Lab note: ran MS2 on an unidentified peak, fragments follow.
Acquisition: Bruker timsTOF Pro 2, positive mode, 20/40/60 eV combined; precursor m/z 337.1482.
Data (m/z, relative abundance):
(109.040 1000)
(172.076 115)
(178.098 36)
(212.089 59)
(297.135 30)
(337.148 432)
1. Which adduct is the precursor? [M+H]+
2. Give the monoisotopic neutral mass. 336.1398
3. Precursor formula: C16H19F2N4O2+
4. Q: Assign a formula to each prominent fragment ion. 297.135 C16H17N4O2+, 212.089 C11H12F2NO+, 172.076 C11H10NO+
5. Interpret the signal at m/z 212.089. C11H12F2NO+
6. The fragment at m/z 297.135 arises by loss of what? F2H2
7. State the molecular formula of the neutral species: C16H18F2N4O2
8. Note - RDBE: 9
9. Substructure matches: amide, aniline nitrogen, benzene ring, pyrrolidine, pyrazole
10. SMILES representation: Cn1cc(C(=O)NC2CCN(c3ccccc3OC(F)F)C2)cn1
11. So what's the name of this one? N-{1-[2-(difluoromethoxy)phenyl]pyrrolidin-3-yl}-1-methyl-1H-pyrazole-4-carboxamide
